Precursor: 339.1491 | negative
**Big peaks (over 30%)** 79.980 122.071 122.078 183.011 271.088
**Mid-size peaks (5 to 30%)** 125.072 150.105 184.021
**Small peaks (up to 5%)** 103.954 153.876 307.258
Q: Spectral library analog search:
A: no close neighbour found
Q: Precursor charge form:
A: [M-H]-
Q: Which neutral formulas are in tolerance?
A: C15H24N4O3S (-1.6 ppm), C15H21FN4O4 (+5.0 ppm), C12H22F6N2O2 (-6.4 ppm), C16H22F2N4S (+9.0 ppm), C18H28O2S2 (+9.7 ppm); 48 CHNOPSFCl formulas within 10 ppm
Q: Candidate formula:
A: C15H24N4O3S
Q: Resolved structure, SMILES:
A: CN1C(=O)CC(CNS(=O)(=O)CCC2CC2)C1c1nccn1C
Q: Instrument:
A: Bruker timsTOF Pro 2
Q: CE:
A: 40 eV
Q: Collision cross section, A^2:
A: 203.1
